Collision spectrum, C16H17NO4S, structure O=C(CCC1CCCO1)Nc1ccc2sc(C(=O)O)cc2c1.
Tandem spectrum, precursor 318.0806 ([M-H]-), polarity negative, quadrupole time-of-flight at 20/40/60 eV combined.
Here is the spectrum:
strong (>30%): 274.090
medium (5-30%): 147.014 148.022
CCS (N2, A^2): 262.5
